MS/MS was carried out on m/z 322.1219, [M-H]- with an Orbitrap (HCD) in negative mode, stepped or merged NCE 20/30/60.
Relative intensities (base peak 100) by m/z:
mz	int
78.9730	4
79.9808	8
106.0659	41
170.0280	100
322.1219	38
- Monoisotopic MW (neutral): 323.1304
- Possible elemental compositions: C12H19F2N3O5 (-0.3 ppm), C16H14FN7 (-0.9 ppm), C15H24ClF2NS (+1.8 ppm), C15H21N3O3S (-3.7 ppm), C13H15F2N7O (-4.5 ppm); 21 CHNOPSFCl formulas within 5 ppm
- Write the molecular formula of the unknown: C15H21N3O3S
- Compute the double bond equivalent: 7
- To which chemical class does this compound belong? Benzene and substituted derivatives / Benzenesulfonamides
- Predicted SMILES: Cc1ccc(S(=O)(=O)NC(=O)NN2CC3CCCC3C2)cc1
- Record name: gliclazide
